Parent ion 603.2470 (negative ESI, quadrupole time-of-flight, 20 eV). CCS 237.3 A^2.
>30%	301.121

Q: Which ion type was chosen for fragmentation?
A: [2M-H]-
Q: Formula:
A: C16H18N2O4
Q: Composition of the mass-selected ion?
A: C32H35N4O8-
Q: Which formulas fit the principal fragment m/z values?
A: 301.121 C16H17N2O4-
